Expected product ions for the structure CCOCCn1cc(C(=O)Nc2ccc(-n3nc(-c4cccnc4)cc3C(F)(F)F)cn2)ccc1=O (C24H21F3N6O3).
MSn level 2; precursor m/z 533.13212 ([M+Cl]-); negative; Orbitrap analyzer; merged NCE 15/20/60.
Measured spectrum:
major (> 30 %):
497.15338
moderate (5–30 %):
150.04169,212.04324,266.08775
minor (≤ 5 %):
94.02931,120.04486,133.01526,330.05890,382.08859
